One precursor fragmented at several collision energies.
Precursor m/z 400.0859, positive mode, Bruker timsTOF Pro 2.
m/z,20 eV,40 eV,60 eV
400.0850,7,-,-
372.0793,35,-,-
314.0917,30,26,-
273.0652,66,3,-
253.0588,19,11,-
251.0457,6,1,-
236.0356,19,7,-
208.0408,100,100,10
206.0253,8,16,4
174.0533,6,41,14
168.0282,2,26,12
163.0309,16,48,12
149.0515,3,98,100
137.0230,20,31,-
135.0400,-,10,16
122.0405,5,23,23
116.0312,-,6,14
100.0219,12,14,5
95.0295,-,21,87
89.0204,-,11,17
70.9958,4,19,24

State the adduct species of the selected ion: [M+H]+
Which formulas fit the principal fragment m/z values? 314.0917 C14H12F4N3O+, 273.0652 C12H9F4N2O+, 253.0588 C12H8F3N2O+, 163.0309 C8H4FN2O+, 149.0515 C8H6FN2+, 116.0312 C5H4F2N+, 95.0295 C6H4F+, 89.0204 C4H3F2+
Empirical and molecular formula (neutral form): C16H13F4N5OS
Structure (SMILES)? Fc1cccc(-c2noc(C3(C(F)(F)F)CCN(Cc4cnns4)C3)n2)c1
